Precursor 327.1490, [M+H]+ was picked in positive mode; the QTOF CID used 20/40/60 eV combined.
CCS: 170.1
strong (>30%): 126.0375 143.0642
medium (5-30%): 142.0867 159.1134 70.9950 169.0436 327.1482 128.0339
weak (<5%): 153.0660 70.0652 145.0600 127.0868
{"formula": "C14H22N4O3S", "fragments": "143.0642 C6H11N2S+; 142.0867 C7H12NO2+; 126.0375 C6H8NS+", "name": "methyl 3-({[(2-ethyl-1,3-thiazol-4-yl)methyl]carbamoyl}amino)piperidine-1-carboxylate", "smiles": "CCc1nc(CNC(=O)NC2CCCN(C(=O)OC)C2)cs1"}
